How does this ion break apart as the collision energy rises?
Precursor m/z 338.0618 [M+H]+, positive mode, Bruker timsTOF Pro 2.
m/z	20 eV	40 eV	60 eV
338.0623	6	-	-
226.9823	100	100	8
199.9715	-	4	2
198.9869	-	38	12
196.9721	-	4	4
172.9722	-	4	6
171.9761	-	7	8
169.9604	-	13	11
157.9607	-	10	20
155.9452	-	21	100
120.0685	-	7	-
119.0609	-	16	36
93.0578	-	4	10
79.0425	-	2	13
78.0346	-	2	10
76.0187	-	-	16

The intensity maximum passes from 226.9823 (C8H8BrN2O+) at low energy to 155.9452 (C5H3BrN+) at high energy.
Question: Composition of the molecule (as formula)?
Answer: C13H16BrN5O
Question: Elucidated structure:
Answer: N(C)(C)c1ncc(Br)cc1C(=O)N(C)c1cnn(C)c1
